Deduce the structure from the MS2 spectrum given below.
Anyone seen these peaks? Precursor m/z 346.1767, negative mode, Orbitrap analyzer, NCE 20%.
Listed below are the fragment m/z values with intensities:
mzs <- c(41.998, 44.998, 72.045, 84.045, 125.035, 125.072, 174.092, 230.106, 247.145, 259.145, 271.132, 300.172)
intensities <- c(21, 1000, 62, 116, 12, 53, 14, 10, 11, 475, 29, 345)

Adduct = [M+HCOO]-
Formula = C17H23N3O2
Groups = urea; benzene ring
Smiles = CCc1onc(C)c1NC(=O)NC(C)c1cc(C)cc(C)c1
